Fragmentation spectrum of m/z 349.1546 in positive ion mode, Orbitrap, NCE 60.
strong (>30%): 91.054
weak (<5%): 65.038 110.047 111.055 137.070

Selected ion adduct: [M+H]+. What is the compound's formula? C21H20N2O3. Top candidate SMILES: n1cccc(OCc2ccccc2)c1NC(=O)C(C)Oc1ccccc1.
